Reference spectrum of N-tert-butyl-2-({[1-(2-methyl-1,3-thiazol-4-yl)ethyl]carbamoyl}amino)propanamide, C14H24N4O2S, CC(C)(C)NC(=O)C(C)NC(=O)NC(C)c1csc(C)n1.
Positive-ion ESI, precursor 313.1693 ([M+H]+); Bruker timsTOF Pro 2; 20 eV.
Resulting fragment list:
**Abundant [above 30% of base peak]** 126.0377 [C6H8NS+] 145.1340 [C7H17N2O+] 169.0436 [C7H9N2OS+]
**Less abundant [5-30%]** 89.0717 [C3H9N2O+] 115.0509 [C4H7N2O2+] 143.0648 [C6H11N2S+] 212.0862 [C9H14N3OS+] 240.0805 [C10H14N3O2S+]
